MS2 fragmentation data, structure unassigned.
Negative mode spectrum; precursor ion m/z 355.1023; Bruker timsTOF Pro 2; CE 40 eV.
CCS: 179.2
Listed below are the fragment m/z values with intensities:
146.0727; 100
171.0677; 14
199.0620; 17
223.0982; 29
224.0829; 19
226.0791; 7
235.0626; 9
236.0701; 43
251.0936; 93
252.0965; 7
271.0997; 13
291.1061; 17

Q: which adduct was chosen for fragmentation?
[M-H]-
MolecularFormula:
C15H15F3N4O3
Proposed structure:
c1c(C)nn2c(C)c(C(=O)N3CCC(C(=O)O)(C(F)(F)F)C3)cnc12
Chemical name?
1-{2,7-dimethylpyrazolo[1,5-a]pyrimidine-6-carbonyl}-3-(trifluoromethyl)pyrrolidine-3-carboxylic acid
